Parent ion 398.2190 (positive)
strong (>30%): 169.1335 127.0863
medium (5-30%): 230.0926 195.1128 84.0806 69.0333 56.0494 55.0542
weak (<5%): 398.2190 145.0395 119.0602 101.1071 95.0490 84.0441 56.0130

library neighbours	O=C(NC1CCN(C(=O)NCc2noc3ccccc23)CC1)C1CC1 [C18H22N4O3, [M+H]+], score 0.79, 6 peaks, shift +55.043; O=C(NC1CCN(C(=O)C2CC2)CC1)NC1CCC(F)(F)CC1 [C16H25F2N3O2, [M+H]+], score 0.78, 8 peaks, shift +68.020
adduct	[M+H]+
neutral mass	397.2114
formula	C21H27N5O3
precursor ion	C21H28N5O3+
fragments	195.1128 C10H15N2O2+, 169.1335 C9H17N2O+, 127.0863 C6H11N2O+, 84.0806 C5H10N+, 69.0333 C4H5O+
smiles	CC(CNC(=O)N1CCC(NC(=O)C2CC2)CC1)c1nc(-c2ccccc2)no1
instrument	Orbitrap ID-X, MSn scans merged into one pseudo-MS2
collision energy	NCE 20/30/40/60 merged
